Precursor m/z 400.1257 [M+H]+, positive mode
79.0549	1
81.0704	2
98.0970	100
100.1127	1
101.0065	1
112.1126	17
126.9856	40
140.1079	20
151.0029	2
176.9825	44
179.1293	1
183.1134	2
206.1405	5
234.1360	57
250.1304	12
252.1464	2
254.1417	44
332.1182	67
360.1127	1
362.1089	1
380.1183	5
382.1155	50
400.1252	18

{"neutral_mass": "399.1177", "formula": "C16H19F2N5O3S", "smiles": "O=C(Nc1ncn(CC(=O)N2CCCCCC2)n1)c1sccc1OC(F)F", "name": "N-{1-[2-(azepan-1-yl)-2-oxoethyl]-1H-1,2,4-triazol-3-yl}-3-(difluoromethoxy)thiophene-2-carboxamide", "instrument": "Bruker timsTOF Pro 2", "collision_energy": "40 eV", "ccs": "195.2"}
